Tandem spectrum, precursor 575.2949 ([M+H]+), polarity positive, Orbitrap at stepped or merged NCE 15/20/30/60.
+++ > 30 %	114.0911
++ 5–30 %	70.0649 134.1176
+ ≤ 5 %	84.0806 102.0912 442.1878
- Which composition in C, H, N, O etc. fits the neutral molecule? C30H42N2O9
- Label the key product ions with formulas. 134.1176 C6H16NO2+, 114.0911 C6H12NO+, 102.0912 C5H12NO+, 70.0649 C4H8N+
- Class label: Benzene and substituted derivatives / Benzophenones
- Give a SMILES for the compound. CCc1c(O)cc(O)c(C(=O)c2ccc(OCCN3CCOCC3)c(OC)c2)c1CC(=O)N(CCOC)CCOC
